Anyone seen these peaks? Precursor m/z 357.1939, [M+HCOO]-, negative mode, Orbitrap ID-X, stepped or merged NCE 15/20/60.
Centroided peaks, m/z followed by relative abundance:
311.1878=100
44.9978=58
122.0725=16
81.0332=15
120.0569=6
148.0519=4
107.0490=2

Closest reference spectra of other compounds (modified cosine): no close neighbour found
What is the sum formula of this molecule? C18H24N4O
Assigned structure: CC(C)CC(NC(=O)C1CCn2ncnc2C1)c1ccccc1
